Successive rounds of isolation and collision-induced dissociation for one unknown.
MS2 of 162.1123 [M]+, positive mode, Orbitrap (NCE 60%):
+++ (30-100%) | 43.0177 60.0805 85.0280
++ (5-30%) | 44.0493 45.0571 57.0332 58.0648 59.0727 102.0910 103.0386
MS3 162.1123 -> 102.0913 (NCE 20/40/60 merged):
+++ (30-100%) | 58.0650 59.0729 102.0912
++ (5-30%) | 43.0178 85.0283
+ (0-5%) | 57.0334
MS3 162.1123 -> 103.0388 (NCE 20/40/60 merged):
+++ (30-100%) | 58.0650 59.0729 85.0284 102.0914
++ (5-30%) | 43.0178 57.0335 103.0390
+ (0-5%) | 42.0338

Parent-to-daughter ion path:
C7H16NO3+ -(C2H4O2)-> C5H12NO+
C7H16NO3+ -(C3H9N)-> C4H7O3+
Q: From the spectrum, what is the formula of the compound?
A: C7H16NO3+
Q: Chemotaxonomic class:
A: Organonitrogen compounds / Quaternary ammonium salts
Q: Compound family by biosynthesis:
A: Fatty acids > Fatty esters > Fatty acyl carnitines
Q: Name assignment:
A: L-carnitine
Q: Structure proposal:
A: C[N+](C)(C)CC(O)CC(=O)O
Q: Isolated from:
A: Homo sapiens, Caenorhabditis elegans
